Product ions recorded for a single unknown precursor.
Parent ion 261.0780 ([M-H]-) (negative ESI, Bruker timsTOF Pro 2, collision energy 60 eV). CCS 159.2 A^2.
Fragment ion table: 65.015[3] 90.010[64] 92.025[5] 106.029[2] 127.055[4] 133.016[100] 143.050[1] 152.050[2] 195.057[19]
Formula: C15H10N4O
Smiles: N#Cc1cnn(C(=O)c2ccc3ccccc3c2)c1N
